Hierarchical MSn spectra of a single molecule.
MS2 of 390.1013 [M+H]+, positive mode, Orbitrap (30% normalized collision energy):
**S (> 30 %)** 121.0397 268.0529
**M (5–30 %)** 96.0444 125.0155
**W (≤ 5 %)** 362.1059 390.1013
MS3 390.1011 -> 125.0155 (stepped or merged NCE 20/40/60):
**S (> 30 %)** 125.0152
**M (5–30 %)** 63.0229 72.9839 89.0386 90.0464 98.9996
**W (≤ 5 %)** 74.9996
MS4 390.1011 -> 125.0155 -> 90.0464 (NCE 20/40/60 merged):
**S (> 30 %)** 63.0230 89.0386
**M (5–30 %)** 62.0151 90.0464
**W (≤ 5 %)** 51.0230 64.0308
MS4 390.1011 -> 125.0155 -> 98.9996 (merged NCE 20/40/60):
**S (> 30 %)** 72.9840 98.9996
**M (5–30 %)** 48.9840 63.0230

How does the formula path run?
C22H17ClN3O2+ -(C15H11N3O2)-> C7H6Cl+ -(Cl)-> C7H6+
C22H17ClN3O2+ -(C15H11N3O2)-> C7H6Cl+ -(C2H2)-> C5H4Cl+
- Suggest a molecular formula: C22H16ClN3O2
- Which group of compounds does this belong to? Organoheterocyclic compounds > Indoles and derivatives > N-alkylindoles
- Annotated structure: c1ccc2c(C(=O)C(=O)Nc3ccncc3)cn(Cc3ccc(Cl)cc3)c2c1
- Proposed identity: Indibulin
